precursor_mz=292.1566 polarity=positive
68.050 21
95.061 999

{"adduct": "[M+H]+", "candidate_formulas": "C6H20ClF2N9 (-1.7 ppm), C16H22ClN3 (-3.1 ppm), C17H17N5 (+3.2 ppm), C9H18F5N5 (+3.7 ppm), C12H23FN3O2P (-6.4 ppm); 17 CHNOPSFCl formulas within 10 ppm", "formula": "C17H17N5", "fragments": "95.061 C5H7N2+", "smiles": "CCN(Cc1cnn(C)c1)c1c(C#N)cnc2ccccc12", "name": "4-{ethyl[(1-methyl-1H-pyrazol-4-yl)methyl]amino}quinoline-3-carbonitrile", "instrument": "Bruker timsTOF Pro 2", "collision_energy": "60 eV", "ccs": "170.7"}
